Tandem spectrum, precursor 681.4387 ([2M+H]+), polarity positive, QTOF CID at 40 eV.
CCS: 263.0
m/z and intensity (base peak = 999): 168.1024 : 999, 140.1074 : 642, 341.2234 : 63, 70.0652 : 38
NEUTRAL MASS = 340.2151
PRECURSOR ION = C42H57N4O4+
FRAGMENTS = 341.2234 C21H29N2O2+, 168.1024 C9H14NO2+, 140.1074 C8H14NO+, 70.0652 C4H8N+
DIAGNOSTIC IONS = 70.0652 = pyrrolinium (proline/pyrrolidine immonium)
FORMULA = C21H28N2O2
GROUPS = amide, benzene ring, pyrrolidine
SMILES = CCCC(=O)N1CCCC1C(=O)N1CC2(CCCC2)c2ccccc21
NAME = 1-[2-({1',2'-dihydrospiro[cyclopentane-1,3'-indol]-1'-yl}carbonyl)pyrrolidin-1-yl]butan-1-one
